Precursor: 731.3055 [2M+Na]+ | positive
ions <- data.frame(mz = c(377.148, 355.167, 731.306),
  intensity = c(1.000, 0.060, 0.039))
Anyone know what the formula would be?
C20H22N2O4
Report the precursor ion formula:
C40H44N4NaO8+
Q: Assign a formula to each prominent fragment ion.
377.148 C20H22N2NaO4+
Which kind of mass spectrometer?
Bruker timsTOF Pro 2
Energy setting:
20 eV
Collision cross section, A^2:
264.4
